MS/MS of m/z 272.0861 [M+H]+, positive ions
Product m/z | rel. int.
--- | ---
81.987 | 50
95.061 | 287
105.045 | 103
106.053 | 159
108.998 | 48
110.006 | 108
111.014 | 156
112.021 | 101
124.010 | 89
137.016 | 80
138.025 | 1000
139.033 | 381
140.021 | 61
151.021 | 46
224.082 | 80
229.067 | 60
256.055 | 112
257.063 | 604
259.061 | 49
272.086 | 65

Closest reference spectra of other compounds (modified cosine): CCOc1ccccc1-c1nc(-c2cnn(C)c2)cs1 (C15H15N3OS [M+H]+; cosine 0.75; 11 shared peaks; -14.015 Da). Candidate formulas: C9H16F2NO4P (+1.2 ppm), C14H13N3OS (+3.3 ppm), C19H10FN (-3.3 ppm), C11H11F2N3O3 (+7.3 ppm), C10H19ClFNO2S (-7.7 ppm); 27 CHNOPSFCl formulas within 10 ppm. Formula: C14H13N3OS. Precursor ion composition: C14H14N3OS+. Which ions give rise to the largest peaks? 257.063 C13H11N3OS+; 256.055 C13H10N3OS+. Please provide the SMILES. COc1ccccc1-c1nc(-c2cnn(C)c2)cs1. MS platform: Bruker timsTOF Pro 2. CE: 40 eV. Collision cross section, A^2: 157.6.
